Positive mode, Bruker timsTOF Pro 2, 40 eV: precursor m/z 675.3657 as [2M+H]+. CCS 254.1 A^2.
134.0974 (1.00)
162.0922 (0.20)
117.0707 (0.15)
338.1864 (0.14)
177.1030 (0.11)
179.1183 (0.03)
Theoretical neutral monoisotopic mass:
337.1790
State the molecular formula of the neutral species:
C20H23N3O2
Peak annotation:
162.0922 C10H12NO+, 134.0974 C9H12N+, 117.0707 C9H9+
Structure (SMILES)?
CC(=O)Nc1cccc(C(C)NC(=O)NC2Cc3ccccc3C2)c1
Identify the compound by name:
N-[3-(1-{[(2,3-dihydro-1H-inden-2-yl)carbamoyl]amino}ethyl)phenyl]acetamide
